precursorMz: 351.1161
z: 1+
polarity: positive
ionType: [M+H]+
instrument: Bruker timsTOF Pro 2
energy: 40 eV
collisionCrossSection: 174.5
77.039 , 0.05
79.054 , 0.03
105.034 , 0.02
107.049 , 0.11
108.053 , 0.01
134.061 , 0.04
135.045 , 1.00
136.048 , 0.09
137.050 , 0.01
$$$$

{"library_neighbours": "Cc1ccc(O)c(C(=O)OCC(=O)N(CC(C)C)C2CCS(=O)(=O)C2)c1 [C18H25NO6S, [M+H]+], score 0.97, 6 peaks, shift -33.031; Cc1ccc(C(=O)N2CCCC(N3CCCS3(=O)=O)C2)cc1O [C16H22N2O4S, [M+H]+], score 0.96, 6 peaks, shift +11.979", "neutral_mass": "350.1078", "formula": "C17H16F2N2O4", "smiles": "O=C(NCc1ccc2c(c1)OCO2)NCc1ccccc1OC(F)F", "name": "3-[(1,3-dioxaindan-5-yl)methyl]-1-{[2-(difluoromethoxy)phenyl]methyl}urea"}
